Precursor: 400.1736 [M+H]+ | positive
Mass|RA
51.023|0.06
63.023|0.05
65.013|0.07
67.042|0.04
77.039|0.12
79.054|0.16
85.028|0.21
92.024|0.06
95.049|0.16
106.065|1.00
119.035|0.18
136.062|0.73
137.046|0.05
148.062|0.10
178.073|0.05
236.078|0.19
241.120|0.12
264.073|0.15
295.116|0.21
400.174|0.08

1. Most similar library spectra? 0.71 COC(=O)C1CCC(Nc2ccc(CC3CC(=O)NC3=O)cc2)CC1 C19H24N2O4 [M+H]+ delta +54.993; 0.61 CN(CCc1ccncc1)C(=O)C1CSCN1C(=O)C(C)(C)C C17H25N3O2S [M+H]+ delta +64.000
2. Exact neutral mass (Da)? 399.1655
3. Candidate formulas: C20H24F3NO4 (+1.5 ppm), C15H28ClF2N5OS (-2.0 ppm), C18H21N7O4 (+2.1 ppm), C17H26ClN5O4 (-2.5 ppm), C14H26F5NO6 (-4.3 ppm); 48 CHNOPSFCl formulas within 5 ppm
4. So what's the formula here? C18H21N7O4
5. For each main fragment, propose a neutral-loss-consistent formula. 295.116 C11H15N6O4+, 236.078 C9H10N5O3+, 136.062 C5H6N5+, 106.065 C7H8N+, 85.028 C4H5O2+
6. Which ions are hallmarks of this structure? 136.062 = protonated adenine, 77.039 = phenyl
7. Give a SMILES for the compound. CNC(=O)C1OC(n2cnc3c(NCc4ccc(N)cc4)ncnc32)C(O)C1O
8. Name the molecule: Ab-meca
9. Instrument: Orbitrap ID-X, MSn scans merged into one pseudo-MS2
10. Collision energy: NCE 20/30/40/60 merged
